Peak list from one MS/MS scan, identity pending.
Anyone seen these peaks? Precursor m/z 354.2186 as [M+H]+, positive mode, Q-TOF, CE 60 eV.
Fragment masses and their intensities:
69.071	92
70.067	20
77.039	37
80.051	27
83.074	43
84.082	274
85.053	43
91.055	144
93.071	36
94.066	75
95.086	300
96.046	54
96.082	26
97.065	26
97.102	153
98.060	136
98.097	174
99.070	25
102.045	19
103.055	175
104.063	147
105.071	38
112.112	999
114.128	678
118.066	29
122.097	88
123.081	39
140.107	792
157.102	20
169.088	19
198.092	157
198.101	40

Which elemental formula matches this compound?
C21H27N3O2
Structural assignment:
O=C(NCc1ccc(Cn2ccccc2=O)cc1)N1CCCCCCC1
